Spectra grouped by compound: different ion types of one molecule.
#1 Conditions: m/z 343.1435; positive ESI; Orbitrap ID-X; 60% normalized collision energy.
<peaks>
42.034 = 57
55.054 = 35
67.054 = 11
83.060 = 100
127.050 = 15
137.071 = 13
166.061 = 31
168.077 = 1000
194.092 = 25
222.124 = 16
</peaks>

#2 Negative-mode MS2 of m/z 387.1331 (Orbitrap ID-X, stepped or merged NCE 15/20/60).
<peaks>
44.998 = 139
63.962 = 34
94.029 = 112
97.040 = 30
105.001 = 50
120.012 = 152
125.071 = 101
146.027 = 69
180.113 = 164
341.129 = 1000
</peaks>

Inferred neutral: 342.1362 from 343.1435 as [M+H]+, 342.1349 from 387.1331 as [M+HCOO]-
{"formula": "C14H22N4O4S", "fragments": "from the [M+H]+ precursor, 168.077 C7H10N3O2+; 166.061 C7H8N3O2+; 83.060 C4H7N2+; 55.054 C4H7+; 42.034 C2H4N+", "smiles": "Cn1cc(N2CCC(NS(=O)(=O)C3CC3)CC2)c(=O)n(C)c1=O"}
